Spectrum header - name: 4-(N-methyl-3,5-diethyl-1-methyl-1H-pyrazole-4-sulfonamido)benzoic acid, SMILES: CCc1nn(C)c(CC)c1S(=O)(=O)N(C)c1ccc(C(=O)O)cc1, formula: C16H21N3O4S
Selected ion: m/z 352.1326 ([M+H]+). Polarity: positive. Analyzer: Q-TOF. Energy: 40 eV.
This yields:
122.084,3 (C7H10N2+);123.092,8 (C7H11N2+);134.060,3 (C8H8NO+);137.108,100 (C8H13N2+);150.056,3 (C8H8NO2+);151.063,6 (C8H9NO2+);201.070,3
